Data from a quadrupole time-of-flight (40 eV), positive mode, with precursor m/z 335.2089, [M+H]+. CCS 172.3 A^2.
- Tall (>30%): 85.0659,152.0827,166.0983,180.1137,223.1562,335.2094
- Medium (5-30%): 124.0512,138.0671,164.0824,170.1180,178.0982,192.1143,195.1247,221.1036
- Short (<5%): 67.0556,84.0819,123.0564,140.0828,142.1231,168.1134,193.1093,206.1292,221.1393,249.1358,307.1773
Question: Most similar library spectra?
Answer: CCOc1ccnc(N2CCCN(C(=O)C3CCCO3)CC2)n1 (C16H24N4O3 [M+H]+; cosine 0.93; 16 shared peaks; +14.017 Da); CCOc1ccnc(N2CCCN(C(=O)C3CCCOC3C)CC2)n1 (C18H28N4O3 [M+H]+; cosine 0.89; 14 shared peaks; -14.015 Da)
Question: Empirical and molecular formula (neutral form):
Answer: C17H26N4O3
Question: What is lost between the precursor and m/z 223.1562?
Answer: C6H8O2
Question: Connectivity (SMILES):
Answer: CCOc1ccnc(N2CCCN(C(=O)C3CCCCO3)CC2)n1
